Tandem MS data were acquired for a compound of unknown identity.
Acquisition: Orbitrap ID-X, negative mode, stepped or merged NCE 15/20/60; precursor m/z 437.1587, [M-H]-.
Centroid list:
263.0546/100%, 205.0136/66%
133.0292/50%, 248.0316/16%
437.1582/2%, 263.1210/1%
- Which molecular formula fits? C25H26O7
- Structure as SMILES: c1(O)ccc(CC2(C(=O)OC)OC(=O)C(OC)=C2c2ccc(O)cc2)cc1CC=C(C)C
- Best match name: 2-O-methylbutyrolactone I
- What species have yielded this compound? Aspergillus flavipes
